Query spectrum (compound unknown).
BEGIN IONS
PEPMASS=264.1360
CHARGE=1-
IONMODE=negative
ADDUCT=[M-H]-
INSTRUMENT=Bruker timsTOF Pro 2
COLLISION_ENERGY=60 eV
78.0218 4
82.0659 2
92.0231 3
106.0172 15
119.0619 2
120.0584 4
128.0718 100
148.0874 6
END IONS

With [M-H]- as the ion type, we get M = 264.1360 + 1.0073 = 265.1433.
With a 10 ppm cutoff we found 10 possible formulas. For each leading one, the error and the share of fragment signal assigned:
C13H19N3O3 +2.4 ppm, 100%
C11H24NO4P -3.8 ppm, 90%
C12H24ClNO3 -4.5 ppm, 90%
C7H20N7O2P +6.3 ppm, 96%
With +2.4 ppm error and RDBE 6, C13H19N3O3 fits the fragments better than the alternatives.
So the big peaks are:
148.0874 C8H10N3-, loss of C5H8O3
128.0718 C6H10NO2-, loss of C7H8N2O
120.0584 C6H6N3-, loss of C7H12O3
106.0172 C5H2N2O-, loss of C8H16NO2
Verdict: CCn1cc(CC(=O)N2CCCCC2C(=O)O)cn1 (formula C13H19N3O3).
Isomers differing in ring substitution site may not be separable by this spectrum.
